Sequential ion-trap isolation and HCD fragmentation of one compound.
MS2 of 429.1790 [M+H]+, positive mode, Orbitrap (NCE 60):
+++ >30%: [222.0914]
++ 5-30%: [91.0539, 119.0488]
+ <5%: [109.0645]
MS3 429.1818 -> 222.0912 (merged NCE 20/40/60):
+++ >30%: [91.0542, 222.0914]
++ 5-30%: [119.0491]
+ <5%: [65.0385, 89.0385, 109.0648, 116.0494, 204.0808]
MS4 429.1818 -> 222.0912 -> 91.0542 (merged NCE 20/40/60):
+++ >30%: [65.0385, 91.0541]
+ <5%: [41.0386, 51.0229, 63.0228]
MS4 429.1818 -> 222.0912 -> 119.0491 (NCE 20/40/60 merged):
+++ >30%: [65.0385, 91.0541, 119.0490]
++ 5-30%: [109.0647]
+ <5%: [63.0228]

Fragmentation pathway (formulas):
C26H25N2O4+ -(C11H13NO3)-> C15H12NO+ -(C8H5NO)-> C7H7+
C26H25N2O4+ -(C11H13NO3)-> C15H12NO+ -(C7H5N)-> C8H7O+
FORMULA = C26H24N2O4
SMILES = COC(=O)C(Cc1ccccc1)NC(=O)C(c1ccccc1)N1Cc2ccccc2C1=O
